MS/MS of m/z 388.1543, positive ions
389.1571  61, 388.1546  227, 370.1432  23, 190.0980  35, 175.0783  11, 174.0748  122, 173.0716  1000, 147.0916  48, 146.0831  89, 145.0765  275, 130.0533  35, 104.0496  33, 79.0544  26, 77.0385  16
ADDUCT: [M+H]+
NEUTRAL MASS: 387.1462
FORMULA: C19H22ClN5O2
SMILES: Cc1nc2ccc(C(=O)NC3CC(Cn4cc(Cl)cn4)CC3O)cc2n1C
INSTRUMENT: Bruker timsTOF Pro 2
COLLISION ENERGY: stepped 20/40/60 eV
CCS: 197.3
